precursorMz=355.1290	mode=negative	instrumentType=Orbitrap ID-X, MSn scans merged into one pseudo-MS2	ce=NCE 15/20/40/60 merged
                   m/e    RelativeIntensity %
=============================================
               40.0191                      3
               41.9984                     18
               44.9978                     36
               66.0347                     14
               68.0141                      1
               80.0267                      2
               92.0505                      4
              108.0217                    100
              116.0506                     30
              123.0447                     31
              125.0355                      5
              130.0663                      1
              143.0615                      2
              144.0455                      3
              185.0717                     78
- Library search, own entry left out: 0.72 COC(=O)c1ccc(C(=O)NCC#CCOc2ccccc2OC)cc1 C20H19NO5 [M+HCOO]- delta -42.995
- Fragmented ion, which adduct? [M+HCOO]-
- Formula: C18H18N2O3
- What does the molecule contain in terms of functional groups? methoxy; urea; benzene ring; alkyne
- Deduced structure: COc1ccccc1OCC#CCNC(=O)Nc1ccccc1
